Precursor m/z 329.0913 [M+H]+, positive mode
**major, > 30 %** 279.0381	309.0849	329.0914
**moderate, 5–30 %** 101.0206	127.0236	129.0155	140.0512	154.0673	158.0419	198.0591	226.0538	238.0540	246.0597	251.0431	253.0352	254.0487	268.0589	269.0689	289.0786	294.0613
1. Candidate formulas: C15H12F4N2O2 (+1.6 ppm), C14H26Cl2S2 (-3.9 ppm), C12H19ClF2N2O2S (+5.0 ppm), C17H13FN2O4 (-5.8 ppm), C11H19Cl2FN4O2 (-8.8 ppm); 83 CHNOPSFCl formulas within 10 ppm
2. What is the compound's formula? C15H12F4N2O2
3. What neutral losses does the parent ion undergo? FH (hydrogen fluoride) to 309.0849
4. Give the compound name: N-(3-fluoro-4-methoxyphenyl)-N-methyl-2-(trifluoromethyl)pyridine-3-carboxamide
5. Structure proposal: COc1ccc(N(C)C(=O)c2cccnc2C(F)(F)F)cc1F
6. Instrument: Bruker timsTOF Pro 2
7. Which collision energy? stepped 20/40/60 eV
8. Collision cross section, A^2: 166.4
